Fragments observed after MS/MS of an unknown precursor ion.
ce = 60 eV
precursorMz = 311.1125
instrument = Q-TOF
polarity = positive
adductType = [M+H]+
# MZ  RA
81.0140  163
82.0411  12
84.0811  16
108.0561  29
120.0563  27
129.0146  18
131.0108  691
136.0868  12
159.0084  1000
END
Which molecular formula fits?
C14H13F3N4O
Compound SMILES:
C1CCCN(C(=O)c2ccc(F)c(F)c2F)C1c1nc[nH]n1
